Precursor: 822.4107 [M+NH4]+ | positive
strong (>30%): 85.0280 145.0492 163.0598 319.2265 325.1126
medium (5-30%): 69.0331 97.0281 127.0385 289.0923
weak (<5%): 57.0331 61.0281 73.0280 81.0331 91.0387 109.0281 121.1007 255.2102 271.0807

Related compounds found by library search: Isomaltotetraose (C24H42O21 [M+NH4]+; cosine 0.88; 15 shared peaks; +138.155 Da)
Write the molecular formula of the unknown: C38H60O18
Fragment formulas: 325.1126 C12H21O10+, 319.2265 C20H31O3+, 163.0598 C6H11O5+, 145.0492 C6H9O4+, 127.0385 C6H7O3+, 97.0281 C5H5O2+, 85.0280 C4H5O2+, 69.0331 C4H5O+
Count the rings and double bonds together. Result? 9
Which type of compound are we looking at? Lipids and lipid-like molecules / Prenol lipids
Any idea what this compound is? Rebaudioside B
Structure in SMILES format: C=C1CC23CCC4C(C)(C(=O)O)CCCC4(C)C2CCC1(OC1OC(CO)C(O)C(OC2OC(CO)C(O)C(O)C2O)C1OC1OC(CO)C(O)C(O)C1O)C3
Detected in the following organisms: Stevia rebaudiana
Which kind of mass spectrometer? Orbitrap ID-X
Which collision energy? stepped or merged NCE 15/20/60
